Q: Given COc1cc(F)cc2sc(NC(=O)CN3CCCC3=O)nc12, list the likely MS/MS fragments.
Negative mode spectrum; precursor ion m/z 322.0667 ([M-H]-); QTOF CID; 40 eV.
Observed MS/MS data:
[180.988;0.11  181.996;0.49  197.019;0.20  208.983;1.00  307.044;0.04]
